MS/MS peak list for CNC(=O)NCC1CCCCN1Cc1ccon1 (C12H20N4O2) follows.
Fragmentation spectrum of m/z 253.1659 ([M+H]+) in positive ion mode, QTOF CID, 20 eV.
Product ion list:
153.1029 14
179.1185 8
196.1454 6
222.1246 100
253.1664 4
CCS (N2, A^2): 154.7
